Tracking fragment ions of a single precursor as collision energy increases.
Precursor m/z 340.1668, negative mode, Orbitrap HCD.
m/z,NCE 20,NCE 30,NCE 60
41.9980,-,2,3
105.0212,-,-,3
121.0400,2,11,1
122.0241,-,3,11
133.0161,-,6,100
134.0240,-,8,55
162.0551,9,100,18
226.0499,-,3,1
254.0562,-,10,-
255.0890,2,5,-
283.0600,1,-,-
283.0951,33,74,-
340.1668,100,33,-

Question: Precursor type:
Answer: [M-H]-
Question: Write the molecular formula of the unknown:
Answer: C19H23N3O3
Question: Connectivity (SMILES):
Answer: CCCCOc1ccc(C=NNC(=O)c2cccnc2)cc1OCC
